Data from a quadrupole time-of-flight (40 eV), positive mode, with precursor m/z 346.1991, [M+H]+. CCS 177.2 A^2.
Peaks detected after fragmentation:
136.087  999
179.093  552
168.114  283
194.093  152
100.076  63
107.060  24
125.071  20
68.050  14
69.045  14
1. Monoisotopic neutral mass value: 345.1913
2. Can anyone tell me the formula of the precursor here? C16H24N7O2+
3. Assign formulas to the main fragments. 194.093 C9H12N3O2+, 179.093 C8H11N4O+, 168.114 C8H14N3O+, 136.087 C7H10N3+, 100.076 C5H10NO+
4. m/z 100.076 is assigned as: C5H10NO+
5. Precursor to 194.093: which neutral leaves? C7H12N4
6. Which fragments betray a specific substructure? 100.076 = methylene-morpholinium
7. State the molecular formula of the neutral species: C16H23N7O2
8. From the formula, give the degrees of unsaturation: 9
9. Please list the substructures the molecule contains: urea; morpholine; pyrazole
10. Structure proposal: Cc1nc2n(n1)CCCC2NC(=O)N1CCOC(Cn2cccn2)C1
